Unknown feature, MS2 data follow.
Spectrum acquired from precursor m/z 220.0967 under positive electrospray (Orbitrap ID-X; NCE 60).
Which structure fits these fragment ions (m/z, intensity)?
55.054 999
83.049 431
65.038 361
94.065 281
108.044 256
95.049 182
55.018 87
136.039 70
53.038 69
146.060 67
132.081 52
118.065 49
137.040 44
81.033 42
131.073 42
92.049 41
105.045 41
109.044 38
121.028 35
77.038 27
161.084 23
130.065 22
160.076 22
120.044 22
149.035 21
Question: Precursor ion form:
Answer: [M+H]+
Question: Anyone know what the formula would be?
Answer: C12H13NO3
Question: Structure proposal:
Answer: CC1CC1C(=O)Nc1ccc(C(=O)O)cc1
